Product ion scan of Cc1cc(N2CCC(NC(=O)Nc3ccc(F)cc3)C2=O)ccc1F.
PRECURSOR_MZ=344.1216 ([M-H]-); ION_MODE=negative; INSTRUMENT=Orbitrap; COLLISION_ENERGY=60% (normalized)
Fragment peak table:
m/z 192.033 0.03 / 190.066 0.02 / 164.051 0.04 / 160.056 0.04 / 124.056 0.19 / 110.041 1.00 / 90.034 0.02 / 82.029 0.02 / 70.029 0.03 / 41.998 0.33.
